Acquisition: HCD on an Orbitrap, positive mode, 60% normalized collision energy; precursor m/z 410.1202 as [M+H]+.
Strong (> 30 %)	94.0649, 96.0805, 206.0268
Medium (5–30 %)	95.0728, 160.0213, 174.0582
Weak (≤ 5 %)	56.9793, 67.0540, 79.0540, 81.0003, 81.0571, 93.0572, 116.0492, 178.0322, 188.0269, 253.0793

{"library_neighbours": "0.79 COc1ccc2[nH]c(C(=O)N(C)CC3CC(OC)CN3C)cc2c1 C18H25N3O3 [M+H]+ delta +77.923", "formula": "C18H23N3O4S2", "precursor_ion": "C18H24N3O4S2+", "fragments": "206.0268 C10H8NO2S+, 174.0582 C7H12NO2S+, 160.0213 C9H6NS+, 96.0805 C6H10N+, 95.0728 C6H9N+, 94.0649 C6H8N+, 67.0540 C5H7+", "smiles": "COC1(CNC(=O)c2csc(-c3ccccc3)n2)CCN(S(C)(=O)=O)CC1"}
